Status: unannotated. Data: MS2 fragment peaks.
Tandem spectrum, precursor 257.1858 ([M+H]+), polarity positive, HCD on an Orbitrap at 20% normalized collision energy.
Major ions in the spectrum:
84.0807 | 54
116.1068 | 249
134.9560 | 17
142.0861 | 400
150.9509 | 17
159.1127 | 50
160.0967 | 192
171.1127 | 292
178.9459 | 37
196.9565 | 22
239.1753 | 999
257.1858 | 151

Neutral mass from [M+H]+: 257.1858 - 1.0073 = 256.1785 Da.
Within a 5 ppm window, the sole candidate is C13H24N2O3 (error -0.7 ppm, RDBE 3).
Taking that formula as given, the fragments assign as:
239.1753 C13H23N2O2+, loss of water (H2O)
171.1127 C8H15N2O2+, loss of C5H10O
159.1127 C7H15N2O2+, loss of C6H10O
142.0861 C7H12NO2+, loss of C6H13NO
116.1068 C6H14NO+, loss of C7H11NO2
84.0807 C5H10N+, loss of C8H15NO3; tetrahydropyridinium (piperidine type)
Annotated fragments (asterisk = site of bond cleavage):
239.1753 *C1(CCNC(=O)N2CCCC(OC)C2)CCC1
171.1127 *CNC(=O)N1CCCC(OC)C1
159.1127 *NC(=O)N1CCCC(OC)C1
84.0807 *C1CCCN(*)C1
Final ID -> COC1CCCN(C(=O)NCCC2(O)CCC2)C1 | C13H24N2O3
